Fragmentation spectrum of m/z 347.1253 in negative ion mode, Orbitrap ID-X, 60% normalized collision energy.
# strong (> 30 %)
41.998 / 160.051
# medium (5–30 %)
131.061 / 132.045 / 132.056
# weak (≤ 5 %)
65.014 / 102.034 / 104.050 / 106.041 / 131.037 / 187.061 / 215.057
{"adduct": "[M-H]-", "formula": "C18H16N6O2", "fragments": "187.061 C9H7N4O-; 160.051 C8H6N3O-; 132.056 C7H6N3-; 131.061 C8H7N2-; 41.998 CNO-", "smiles": "Cn1nc(C(=O)N2CCc3nc4cc[nH]n4c(=O)c3C2)c2ccccc21", "name": "7-[(1-methyl-1H-indazol-3-yl)carbonyl]-5,6,7,8-tetrahydropyrazolo[1,5-a]pyrido[4,3-d]pyrimidin-9(1H)-one"}
